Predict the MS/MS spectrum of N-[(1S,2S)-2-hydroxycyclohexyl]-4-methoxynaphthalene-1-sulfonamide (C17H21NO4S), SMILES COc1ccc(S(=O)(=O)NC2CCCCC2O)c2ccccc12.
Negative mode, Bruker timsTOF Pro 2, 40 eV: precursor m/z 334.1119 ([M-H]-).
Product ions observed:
112.077   3 C6H10NO-; 142.043   70 C10H6O-; 143.056   4; 157.057   67; 158.038   100; 169.064   4; 169.068   6; 170.061   6; 170.068   3; 206.005   28; 207.013   51 C10H7O3S-; 221.018   58; 236.039   64 C11H10NO3S-; 334.110   3
